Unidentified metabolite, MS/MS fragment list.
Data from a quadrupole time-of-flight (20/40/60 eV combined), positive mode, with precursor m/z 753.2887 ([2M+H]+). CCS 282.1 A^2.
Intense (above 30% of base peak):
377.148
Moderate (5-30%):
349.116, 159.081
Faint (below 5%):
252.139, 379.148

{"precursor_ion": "C40H39F6N4O4+", "fragments": "349.116 C18H16F3N2O2+; 159.081 C11H11O+", "formula": "C20H19F3N2O2", "rdbe": "11", "groups": "amide; benzene ring; trifluoromethyl", "smiles": "O=C(NCC(F)(F)F)c1ccc(NC(=O)c2ccc(C3CCC3)cc2)cc1"}
